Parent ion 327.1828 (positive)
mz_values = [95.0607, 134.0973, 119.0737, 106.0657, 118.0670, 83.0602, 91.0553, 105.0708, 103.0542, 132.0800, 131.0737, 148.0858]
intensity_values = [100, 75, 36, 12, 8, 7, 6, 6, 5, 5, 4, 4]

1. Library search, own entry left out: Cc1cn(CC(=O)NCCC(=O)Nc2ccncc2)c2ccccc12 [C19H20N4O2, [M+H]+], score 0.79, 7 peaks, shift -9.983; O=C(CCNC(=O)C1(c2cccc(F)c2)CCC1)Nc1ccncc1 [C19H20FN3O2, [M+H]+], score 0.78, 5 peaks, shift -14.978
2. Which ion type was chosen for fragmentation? [M+H]+
3. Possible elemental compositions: C18H22N4O2 (+3.8 ppm), C10H27ClN8S (-3.9 ppm), C23H22N2 (-8.5 ppm); 31 CHNOPSFCl formulas within 10 ppm
4. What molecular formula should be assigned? C18H22N4O2
5. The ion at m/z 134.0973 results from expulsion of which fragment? C9H11N3O2
6. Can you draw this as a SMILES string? CCc1ccc(N2CC(C(=O)NCCc3ncc[nH]3)CC2=O)cc1
7. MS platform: Bruker timsTOF Pro 2
8. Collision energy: 60 eV
9. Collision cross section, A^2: 174.6
